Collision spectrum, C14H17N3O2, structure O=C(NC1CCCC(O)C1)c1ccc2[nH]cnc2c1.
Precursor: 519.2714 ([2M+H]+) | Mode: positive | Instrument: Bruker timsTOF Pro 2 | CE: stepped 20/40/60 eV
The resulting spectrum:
x=260.1391 y=1.000, x=162.0665 y=0.142, x=145.0402 y=0.116, x=242.1269 y=0.093, x=163.0511 y=0.029
